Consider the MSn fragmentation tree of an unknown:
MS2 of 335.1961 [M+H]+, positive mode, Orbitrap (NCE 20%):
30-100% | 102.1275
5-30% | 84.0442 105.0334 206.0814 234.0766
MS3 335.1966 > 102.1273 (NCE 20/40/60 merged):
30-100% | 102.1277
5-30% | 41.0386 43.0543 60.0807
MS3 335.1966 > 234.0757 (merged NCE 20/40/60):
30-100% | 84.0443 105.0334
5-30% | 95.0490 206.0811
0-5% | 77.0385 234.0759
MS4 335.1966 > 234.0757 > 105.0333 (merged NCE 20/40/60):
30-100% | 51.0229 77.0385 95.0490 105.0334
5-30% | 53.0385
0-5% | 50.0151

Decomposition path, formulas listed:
C18H27N2O4+ -(C12H11NO4)-> C6H16N+
C18H27N2O4+ -(C6H15N)-> C12H12NO4+ -(C5H7NO3)-> C7H5O+
{"formula": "C18H26N2O4", "smiles": "c1ccccc1C(=O)NC(CCC(=O)O)C(=O)N(CCC)CCC", "name": "proglumide"}
